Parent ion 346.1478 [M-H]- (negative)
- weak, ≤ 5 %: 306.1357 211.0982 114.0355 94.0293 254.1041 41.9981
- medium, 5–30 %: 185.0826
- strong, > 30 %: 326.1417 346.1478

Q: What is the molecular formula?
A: C17H19F2N5O
Q: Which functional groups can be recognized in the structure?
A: amide; pyridine; piperazine; pyrazole
Q: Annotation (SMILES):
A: C=CCC(F)(F)C(=O)N1CCN(c2cc(-c3cccnc3)[nH]n2)CC1
Q: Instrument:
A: Orbitrap ID-X
Q: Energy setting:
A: NCE 20
